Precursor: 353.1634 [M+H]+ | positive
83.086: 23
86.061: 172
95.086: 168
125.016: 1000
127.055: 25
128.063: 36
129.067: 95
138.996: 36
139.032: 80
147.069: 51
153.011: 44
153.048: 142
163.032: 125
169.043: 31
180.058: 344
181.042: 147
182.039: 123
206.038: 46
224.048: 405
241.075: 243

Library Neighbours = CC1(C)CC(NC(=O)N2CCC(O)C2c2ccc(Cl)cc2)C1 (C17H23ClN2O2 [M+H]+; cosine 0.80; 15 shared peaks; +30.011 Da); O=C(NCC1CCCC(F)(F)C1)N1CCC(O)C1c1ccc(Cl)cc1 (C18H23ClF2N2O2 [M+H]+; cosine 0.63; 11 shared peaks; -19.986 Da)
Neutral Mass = 352.1554
Candidate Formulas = C11H25ClN8OS (+0.2 ppm), C13H22F2N4O5 (+0.8 ppm), C18H25ClN2O3 (+2.1 ppm), C18H25ClF4 (-5.6 ppm), C14H26F5O2P (-8.3 ppm); 60 CHNOPSFCl formulas within 10 ppm
Formula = C18H25ClN2O3
Fragments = 181.042 C10H10ClO+, 180.058 C10H11ClN+, 125.016 C7H6Cl+, 95.086 C7H11+, 86.061 C4H8NO+
Diagnostic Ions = 125.016 = chlorobenzyl
Name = rac-(2R,3R)-2-(4-chlorophenyl)-N-(2,2-dimethyloxan-4-yl)-3-hydroxypyrrolidine-1-carboxamide
Smiles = CC1(C)CC(NC(=O)N2CCC(O)C2c2ccc(Cl)cc2)CCO1
Instrument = Bruker timsTOF Pro 2
Collision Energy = 40 eV
Ccs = 182.3
